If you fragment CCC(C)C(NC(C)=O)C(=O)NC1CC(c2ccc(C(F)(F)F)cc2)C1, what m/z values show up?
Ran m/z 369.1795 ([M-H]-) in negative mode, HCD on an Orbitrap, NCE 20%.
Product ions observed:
154.087:3[C8H12NO2-] 155.119:2[C8H15N2O-] 171.113:7[C8H15N2O2-] 197.129:6[C10H17N2O2-] 327.169:47[C17H22F3N2O-] 369.179:100[C19H24F3N2O2-]
